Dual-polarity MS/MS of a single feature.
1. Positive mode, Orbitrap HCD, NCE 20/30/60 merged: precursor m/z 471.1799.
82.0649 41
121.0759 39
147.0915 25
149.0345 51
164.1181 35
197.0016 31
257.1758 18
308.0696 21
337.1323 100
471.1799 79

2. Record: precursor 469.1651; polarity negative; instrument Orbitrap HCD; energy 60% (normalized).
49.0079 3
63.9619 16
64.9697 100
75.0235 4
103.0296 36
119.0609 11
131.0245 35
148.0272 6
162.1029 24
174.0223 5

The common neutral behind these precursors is 470.1726 from 471.1799 as [M+H]+, 470.1724 from 469.1651 as [M-H]-.
{"formula": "C22H26N6O4S", "fragments": "from the [M+H]+ precursor, 337.1323 C15H21N4O3S+; 197.0016 C7H5N2O3S+; 164.1181 C9H14N3+; 121.0759 C7H9N2+; 82.0649 C5H8N+", "name": "1-(1-{[5-(1H-PYRAZOL-5-YL)FURAN-2-YL]SULFONYL}PIPERIDINE-4-CARBONYL)-4-(PYRIDIN-2-YL)PIPERAZINE", "smiles": "S(=O)(=O)(c1ccc(-c2ccn[nH]2)o1)N1CCC(C(=O)N2CCN(c3ccccn3)CC2)CC1"}
